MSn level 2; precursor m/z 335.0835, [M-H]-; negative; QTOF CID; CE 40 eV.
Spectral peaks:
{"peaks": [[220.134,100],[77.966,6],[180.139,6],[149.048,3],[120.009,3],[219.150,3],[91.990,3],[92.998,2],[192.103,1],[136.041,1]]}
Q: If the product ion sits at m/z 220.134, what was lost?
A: ClH2NO2S
Q: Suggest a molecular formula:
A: C13H21ClN2O4S
Q: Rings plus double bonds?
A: 4
Q: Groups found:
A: amide, sulfonamide, furan, aryl chloride
Q: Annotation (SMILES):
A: CCC(CC)CN(CC)C(=O)c1cc(S(N)(=O)=O)c(Cl)o1
